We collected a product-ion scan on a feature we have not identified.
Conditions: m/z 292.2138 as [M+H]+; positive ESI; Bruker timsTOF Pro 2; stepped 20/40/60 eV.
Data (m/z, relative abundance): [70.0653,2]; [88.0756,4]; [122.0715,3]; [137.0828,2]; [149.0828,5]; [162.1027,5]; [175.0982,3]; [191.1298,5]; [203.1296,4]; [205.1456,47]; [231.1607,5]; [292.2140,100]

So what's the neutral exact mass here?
291.2059
Deduce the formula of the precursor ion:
C15H26N5O+
Which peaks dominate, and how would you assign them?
205.1456 C11H17N4+; 162.1027 C9H12N3+; 149.0828 C7H9N4+
Which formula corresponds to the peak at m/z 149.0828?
C7H9N4+
Loss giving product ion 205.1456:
C4H9NO
What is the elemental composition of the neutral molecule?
C15H25N5O
What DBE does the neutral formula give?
6
Substructures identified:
alcohol; tertiary amine; aniline nitrogen; piperidine; piperazine; pyrimidine
Deduced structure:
OCCN1CCN(c2ccnc(N3CCCCC3)n2)CC1
